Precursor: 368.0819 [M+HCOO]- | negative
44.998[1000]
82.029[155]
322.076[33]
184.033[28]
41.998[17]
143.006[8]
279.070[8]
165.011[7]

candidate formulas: C15H15ClFN3O2 (0.0 ppm), C13H11F2N5O3 (+2.2 ppm), C13H19F2NO2S2 (+3.6 ppm); 31 CHNOPSFCl formulas within 5 ppm
formula: C15H15ClFN3O2
precursor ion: C16H16ClFN3O4-
neutral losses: CH2O2 (formic acid from the adduct) to 322.076
smiles: C1(NC(=O)NCc2cc(C)on2)CC1c1ccc(Cl)c(F)c1
instrument: Orbitrap ID-X
collision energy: NCE 20
